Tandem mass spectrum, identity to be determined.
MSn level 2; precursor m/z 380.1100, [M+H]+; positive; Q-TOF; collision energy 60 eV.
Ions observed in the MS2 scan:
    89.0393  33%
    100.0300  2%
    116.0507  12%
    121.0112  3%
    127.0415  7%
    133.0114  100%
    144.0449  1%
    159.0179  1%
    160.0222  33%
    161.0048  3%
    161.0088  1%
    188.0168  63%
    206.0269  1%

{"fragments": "188.0168 C10H6NOS+; 160.0222 C9H6NS+", "formula": "C17H21N3O3S2", "rdbe": "9", "smiles": "CS(=O)(=O)NCC1CCCN(C(=O)c2ncsc2-c2ccccc2)C1"}
